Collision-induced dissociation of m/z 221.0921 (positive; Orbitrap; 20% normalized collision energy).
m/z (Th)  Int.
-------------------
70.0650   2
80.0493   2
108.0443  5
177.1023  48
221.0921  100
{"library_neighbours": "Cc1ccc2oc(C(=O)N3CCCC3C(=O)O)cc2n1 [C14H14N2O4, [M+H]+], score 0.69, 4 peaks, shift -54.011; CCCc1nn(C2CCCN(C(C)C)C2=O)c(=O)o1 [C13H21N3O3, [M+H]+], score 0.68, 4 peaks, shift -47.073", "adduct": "[M+H]+", "neutral_mass": "220.0848", "candidate_formulas": "C11H12N2O3 (+0.1 ppm), C9H14F2N2S (+1.1 ppm), C6H13ClN6O (+4.0 ppm)", "formula": "C11H12N2O3", "precursor_ion": "C11H13N2O3+", "fragments": "177.1023 C10H13N2O+, 108.0443 C6H6NO+", "diagnostic_ions": "70.0650 = pyrrolinium (proline/pyrrolidine immonium)", "name": "1-(pyridine-4-carbonyl)pyrrolidine-2-carboxylic acid", "smiles": "n1ccc(C(=O)N2CCCC2C(=O)O)cc1"}
